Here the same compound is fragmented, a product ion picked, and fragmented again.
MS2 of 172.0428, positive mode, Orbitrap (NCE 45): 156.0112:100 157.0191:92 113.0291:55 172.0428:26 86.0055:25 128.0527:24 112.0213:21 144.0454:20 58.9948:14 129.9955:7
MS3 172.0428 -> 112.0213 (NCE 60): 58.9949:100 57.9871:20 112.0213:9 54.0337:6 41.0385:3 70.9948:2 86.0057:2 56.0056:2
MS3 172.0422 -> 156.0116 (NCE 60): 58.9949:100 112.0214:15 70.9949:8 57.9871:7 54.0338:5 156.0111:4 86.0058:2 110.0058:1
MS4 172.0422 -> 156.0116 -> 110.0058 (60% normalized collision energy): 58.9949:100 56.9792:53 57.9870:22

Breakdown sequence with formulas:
C7H10NO2S+ -(C2H4O2)-> C5H6NS+
C7H10NO2S+ -(CH4)-> C6H6NO2S+ -(CH2O2)-> C5H4NS+
adduct: [M+H]+
formula: C7H9NO2S
smiles: OC(=O)c1cnc(C(C)C)s1
